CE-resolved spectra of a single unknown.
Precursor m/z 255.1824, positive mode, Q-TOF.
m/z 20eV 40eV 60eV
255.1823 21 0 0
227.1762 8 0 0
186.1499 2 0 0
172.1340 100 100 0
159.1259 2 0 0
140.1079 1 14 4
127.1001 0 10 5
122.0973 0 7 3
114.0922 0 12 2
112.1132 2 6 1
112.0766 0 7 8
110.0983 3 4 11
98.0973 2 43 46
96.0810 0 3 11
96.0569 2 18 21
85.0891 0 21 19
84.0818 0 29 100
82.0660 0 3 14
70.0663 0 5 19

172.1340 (C9H18NO2+) rules the low-energy spectrum, and 84.0818 (C5H10N+) rules the high-energy one.
adduct	[M+H]+
fragments	172.1340 C9H18NO2+; 140.1079 C8H14NO+; 114.0922 C6H12NO+; 110.0983 C7H12N+; 98.0973 C6H12N+; 96.0810 C6H10N+; 96.0569 C4H6N3+; 85.0891 C5H11N+
formula	C12H22N4O2
smiles	COCC1CN(Cc2cnnn2C)CC(C)(C)O1
